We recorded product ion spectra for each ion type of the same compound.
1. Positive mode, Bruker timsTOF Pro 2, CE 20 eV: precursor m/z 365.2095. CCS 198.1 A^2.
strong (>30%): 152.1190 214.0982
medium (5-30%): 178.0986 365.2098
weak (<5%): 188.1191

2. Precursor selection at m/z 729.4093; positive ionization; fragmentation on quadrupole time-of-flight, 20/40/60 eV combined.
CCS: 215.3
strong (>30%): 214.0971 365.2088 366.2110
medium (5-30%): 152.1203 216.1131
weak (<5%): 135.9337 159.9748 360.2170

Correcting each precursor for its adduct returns 364.2022 from 365.2095 as [M+H]+, 364.2010 from 729.4093 as [2M+H]+.
Molecular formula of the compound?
C20H24N6O
Annotate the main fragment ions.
from the [M+H]+ precursor, 214.0982 C12H12N3O+; 178.0986 C9H12N3O+; 152.1190 C8H14N3+
Identify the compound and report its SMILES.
Cc1ccc(-n2cc(NC(=O)N3CCC(c4ncc[nH]4)CC3)cn2)c(C)c1
Record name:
N-[1-(2,4-dimethylphenyl)-1H-pyrazol-4-yl]-4-(1H-imidazol-2-yl)piperidine-1-carboxamide
